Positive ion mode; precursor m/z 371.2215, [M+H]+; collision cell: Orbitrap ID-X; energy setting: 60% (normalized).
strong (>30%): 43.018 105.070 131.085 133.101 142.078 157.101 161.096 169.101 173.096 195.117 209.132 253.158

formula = C23H30O4
smiles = CC1=CC2C(CCC3(C)C2CCC3(OC(C)=O)C(C)=O)C2CCC(=O)C=C12
name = Nomegestrol acetate
